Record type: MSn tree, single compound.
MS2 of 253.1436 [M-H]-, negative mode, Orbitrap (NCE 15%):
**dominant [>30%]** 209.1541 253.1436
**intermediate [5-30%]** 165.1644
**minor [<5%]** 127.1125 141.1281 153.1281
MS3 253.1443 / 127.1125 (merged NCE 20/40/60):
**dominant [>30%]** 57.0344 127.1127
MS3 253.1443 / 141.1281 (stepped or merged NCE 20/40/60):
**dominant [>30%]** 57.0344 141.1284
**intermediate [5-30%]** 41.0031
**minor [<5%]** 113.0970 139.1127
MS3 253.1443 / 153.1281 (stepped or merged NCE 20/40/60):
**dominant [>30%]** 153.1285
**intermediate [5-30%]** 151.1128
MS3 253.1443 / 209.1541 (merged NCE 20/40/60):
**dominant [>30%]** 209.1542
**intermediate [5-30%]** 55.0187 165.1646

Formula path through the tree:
C14H21O4-, minus C6H6O3 gives C8H15O-
C14H21O4-, minus C5H4O3 gives C9H17O-
C14H21O4-, minus C4H4O3 gives C10H17O-
C14H21O4-, minus CO2 gives C13H21O2-
- State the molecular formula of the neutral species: C14H22O4
- Give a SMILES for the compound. C=C1C(=O)OC(CCCCCCCC)C1C(=O)O
